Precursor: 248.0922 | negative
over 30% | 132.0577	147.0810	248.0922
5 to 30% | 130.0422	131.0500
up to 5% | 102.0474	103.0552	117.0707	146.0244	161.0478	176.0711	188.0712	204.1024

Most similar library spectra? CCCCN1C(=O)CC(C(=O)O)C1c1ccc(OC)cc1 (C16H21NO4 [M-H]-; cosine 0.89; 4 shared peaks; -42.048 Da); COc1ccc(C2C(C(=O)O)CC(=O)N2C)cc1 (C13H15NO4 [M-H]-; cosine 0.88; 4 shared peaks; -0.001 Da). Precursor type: [M-H]-. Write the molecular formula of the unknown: C13H15NO4. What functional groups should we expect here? carboxylic acid; lactam; methoxy; benzene ring. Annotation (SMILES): COc1cccc(C2C(C(=O)O)CC(=O)N2C)c1. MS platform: Orbitrap ID-X, MSn scans merged into one pseudo-MS2. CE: stepped or merged NCE 20/30/40/60.
